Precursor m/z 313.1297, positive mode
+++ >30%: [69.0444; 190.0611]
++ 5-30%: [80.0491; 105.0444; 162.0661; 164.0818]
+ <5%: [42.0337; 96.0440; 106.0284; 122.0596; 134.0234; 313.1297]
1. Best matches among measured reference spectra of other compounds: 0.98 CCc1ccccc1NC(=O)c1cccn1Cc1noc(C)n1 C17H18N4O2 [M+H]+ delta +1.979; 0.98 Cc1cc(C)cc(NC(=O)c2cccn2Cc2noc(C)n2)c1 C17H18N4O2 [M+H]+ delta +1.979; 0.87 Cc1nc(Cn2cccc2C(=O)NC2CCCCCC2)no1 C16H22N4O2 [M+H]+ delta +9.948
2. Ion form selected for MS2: [M+H]+
3. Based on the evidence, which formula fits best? C16H16N4O3
4. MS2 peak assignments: 190.0611 C9H8N3O2+, 164.0818 C8H10N3O+, 69.0444 C3H5N2+
5. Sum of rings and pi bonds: 11
6. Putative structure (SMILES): COc1ccc(NC(=O)c2cccn2Cc2noc(C)n2)cc1
7. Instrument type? Orbitrap ID-X
8. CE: NCE 15/20/60 merged
